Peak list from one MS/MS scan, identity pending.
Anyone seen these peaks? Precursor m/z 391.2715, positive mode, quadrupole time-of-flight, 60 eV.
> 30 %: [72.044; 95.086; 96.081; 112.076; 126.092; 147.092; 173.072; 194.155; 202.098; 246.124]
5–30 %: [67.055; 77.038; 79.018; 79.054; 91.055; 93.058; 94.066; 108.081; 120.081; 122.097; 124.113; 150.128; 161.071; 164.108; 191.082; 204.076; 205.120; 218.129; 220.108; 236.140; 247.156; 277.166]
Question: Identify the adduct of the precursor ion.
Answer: [M+H]+
Question: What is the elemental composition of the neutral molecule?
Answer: C21H34N4O3
Question: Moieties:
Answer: amide; methoxy; tertiary amine; piperidine; pyrazole
Question: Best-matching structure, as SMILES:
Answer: O1Cc2cc(C(=O)N(C)C)nn2CC12CCN(CC(OC)C1CCCC1)CC2
